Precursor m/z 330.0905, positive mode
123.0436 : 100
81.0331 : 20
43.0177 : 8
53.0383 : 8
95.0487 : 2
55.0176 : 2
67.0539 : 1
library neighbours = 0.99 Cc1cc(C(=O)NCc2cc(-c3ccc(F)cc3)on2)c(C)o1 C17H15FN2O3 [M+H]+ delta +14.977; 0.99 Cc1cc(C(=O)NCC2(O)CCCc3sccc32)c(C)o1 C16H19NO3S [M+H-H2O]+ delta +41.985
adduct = [M+H]+
candidate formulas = C16H15N3O3S (-0.6 ppm), C14H17FNO5P (+1.2 ppm), C7H15F4N3O7 (-4.2 ppm); 37 CHNOPSFCl formulas within 5 ppm
formula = C16H15N3O3S
smiles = Cc1cc(C(=O)N2CC(c3nc(-c4ccsc4)no3)C2)c(C)o1
instrument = Orbitrap ID-X
collision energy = 60% (normalized)
